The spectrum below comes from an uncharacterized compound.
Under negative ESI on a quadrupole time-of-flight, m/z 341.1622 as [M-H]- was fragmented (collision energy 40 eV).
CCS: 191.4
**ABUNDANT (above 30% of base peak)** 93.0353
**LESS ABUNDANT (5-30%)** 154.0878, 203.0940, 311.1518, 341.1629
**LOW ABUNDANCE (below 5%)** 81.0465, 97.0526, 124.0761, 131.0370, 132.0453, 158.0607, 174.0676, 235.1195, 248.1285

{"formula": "C18H22N4O3", "groups": "amide; benzene ring", "smiles": "O=C(NCc1nc(COc2ccccc2)n[nH]1)C1CC12CCOCC2"}
